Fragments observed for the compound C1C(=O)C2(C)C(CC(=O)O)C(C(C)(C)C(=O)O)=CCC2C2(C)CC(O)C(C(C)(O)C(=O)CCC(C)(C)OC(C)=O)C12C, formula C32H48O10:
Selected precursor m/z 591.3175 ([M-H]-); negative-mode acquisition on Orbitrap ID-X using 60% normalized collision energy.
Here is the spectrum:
small (below 5%): 287.200 [C19H27O2-]	269.190 [C19H25O-]	175.112 [C12H15O-]	173.118 [C9H17O3-]	137.061 [C8H9O2-]	117.071 [C9H9-]	111.081 [C7H11O-]	109.102 [C8H13-]	57.034 [C3H5O-]. large (above 30% of base peak): 135.081 [C9H11O-]	120.058 [C8H8O-]	59.013 [C2H3O2-].
